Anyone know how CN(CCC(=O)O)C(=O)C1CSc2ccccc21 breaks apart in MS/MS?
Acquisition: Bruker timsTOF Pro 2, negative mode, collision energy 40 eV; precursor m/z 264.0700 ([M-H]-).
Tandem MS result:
| m/z | rel. int. |
|---|---|
| 135.0274 | 100 |
| 133.0109 | 7 |
| 102.0562 | 16 |
CCS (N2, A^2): 173.7
